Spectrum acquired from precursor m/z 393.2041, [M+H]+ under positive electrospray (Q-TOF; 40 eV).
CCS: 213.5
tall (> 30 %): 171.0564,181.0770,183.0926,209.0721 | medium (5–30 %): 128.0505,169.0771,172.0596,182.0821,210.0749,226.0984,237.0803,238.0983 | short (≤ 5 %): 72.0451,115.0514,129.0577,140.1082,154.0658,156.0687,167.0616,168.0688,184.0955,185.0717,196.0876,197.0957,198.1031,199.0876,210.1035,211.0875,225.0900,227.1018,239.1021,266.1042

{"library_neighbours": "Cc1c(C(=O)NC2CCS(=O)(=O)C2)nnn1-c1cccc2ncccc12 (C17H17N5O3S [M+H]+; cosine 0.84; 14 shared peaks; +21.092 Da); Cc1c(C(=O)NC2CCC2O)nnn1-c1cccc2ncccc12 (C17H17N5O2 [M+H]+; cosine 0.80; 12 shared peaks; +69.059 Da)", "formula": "C21H24N6O2", "fragments": "237.0803 C13H9N4O+, 140.1082 C8H14NO+, 128.0505 C9H6N+", "rdbe": "13", "groups": "amide, benzene ring, pyridine", "smiles": "n1cccc2c(-n3nnc(C(=O)NCCC(=O)NC4CCCC4)c3C)cccc12", "name": "N-cyclopentyl-3-{[5-methyl-1-(quinolin-5-yl)-1H-1,2,3-triazol-4-yl]formamido}propanamide"}
